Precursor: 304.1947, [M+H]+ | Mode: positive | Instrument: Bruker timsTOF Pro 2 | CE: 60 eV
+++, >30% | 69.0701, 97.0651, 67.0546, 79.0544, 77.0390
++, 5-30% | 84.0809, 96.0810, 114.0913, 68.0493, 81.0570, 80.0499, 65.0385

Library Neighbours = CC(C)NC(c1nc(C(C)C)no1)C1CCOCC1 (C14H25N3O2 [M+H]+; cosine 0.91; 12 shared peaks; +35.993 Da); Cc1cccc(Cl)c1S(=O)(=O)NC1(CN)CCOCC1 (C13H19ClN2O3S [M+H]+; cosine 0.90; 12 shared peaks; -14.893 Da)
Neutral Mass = 303.1868
Candidate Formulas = C15H29NO3S (+2.0 ppm), C10H24F3N5O2 (-2.6 ppm), C16H22FN5 (+4.9 ppm), C13H26FN5S (-6.2 ppm), C15H26FNO4 (+9.4 ppm); 7 CHNOPSFCl formulas within 10 ppm
Formula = C15H29NO3S
Fragments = 114.0913 C6H12NO+, 97.0651 C6H9O+, 96.0810 C6H10N+, 84.0809 C5H10N+, 79.0544 C6H7+, 77.0390 C6H5+, 69.0701 C5H9+, 67.0546 C5H7+
Smiles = CC1CCCC(NCC2(S(C)(=O)=O)CCOCC2)C1C
